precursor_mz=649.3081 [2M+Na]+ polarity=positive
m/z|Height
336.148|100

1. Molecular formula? C18H20FN3O
2. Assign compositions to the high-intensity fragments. 336.148 C18H20FN3NaO+
3. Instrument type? Bruker timsTOF Pro 2
4. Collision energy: stepped 20/40/60 eV
5. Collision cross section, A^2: 239.0
